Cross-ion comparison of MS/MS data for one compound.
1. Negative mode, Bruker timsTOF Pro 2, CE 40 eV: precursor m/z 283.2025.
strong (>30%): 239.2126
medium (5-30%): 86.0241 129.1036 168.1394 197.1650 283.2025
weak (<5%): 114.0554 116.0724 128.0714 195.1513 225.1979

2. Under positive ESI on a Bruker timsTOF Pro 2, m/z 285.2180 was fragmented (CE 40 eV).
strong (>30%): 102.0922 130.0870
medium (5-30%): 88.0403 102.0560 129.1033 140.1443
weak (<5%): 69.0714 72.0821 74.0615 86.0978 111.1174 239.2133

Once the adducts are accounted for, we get 284.2098 from 283.2025 as [M-H]-, 284.2107 from 285.2180 as [M+H]+.
Formula: C15H28N2O3
Fragments: from the [M-H]- precursor, 239.2126 C14H27N2O-, 197.1650 C11H21N2O-, 168.1394 C10H18NO-, 129.1036 C6H13N2O-, 86.0241 C3H4NO2-
Smiles: CCCN(CC(=O)O)CC(=O)NC1CCCC(C)C1C
